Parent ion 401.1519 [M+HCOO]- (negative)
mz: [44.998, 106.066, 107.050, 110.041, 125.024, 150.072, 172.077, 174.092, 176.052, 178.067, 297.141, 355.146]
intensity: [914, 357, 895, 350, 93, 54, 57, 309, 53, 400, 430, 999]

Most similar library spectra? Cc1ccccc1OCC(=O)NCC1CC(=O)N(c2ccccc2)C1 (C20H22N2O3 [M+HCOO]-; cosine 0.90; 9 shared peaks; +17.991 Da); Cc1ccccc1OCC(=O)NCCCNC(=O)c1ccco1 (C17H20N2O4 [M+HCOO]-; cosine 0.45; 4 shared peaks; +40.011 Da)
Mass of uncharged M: 356.1536
Formulas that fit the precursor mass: C20H21FN2O3 (+0.2 ppm), C17H26Cl2N4 (+0.7 ppm), C16H20N8S (+1.5 ppm), C17H25ClF4O (+1.9 ppm), C14H22FN6O2P (+3.1 ppm); 36 CHNOPSFCl formulas within 5 ppm
Which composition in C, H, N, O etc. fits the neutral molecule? C20H21FN2O3
The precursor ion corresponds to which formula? C21H22FN2O5-
Which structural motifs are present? amide; lactam; benzene ring; aryl fluoride
Structure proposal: Cc1ccc(OCC(=O)NCC2CC(=O)N(c3ccc(F)cc3)C2)cc1
Instrument: Orbitrap ID-X, MSn scans merged into one pseudo-MS2
Collision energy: merged NCE 15/20/40/60
